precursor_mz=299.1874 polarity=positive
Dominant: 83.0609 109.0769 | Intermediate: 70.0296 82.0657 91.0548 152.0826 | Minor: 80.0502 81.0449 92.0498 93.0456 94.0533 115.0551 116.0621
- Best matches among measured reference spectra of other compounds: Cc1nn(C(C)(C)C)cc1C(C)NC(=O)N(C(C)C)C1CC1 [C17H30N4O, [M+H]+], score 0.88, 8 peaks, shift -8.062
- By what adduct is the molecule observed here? [M+H]+
- What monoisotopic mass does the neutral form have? 298.1794
- Which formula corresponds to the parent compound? C17H22N4O
- Chemical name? 1-[1-(1-methyl-1H-pyrazol-4-yl)ethyl]-3-[(1r,3r)-3-phenylcyclobutyl]urea
- Structural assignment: c1ccccc1C1CC(NC(=O)NC(C)c2cnn(C)c2)C1
- MS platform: Bruker timsTOF Pro 2
- Which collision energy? 60 eV
- Collision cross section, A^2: 186.8
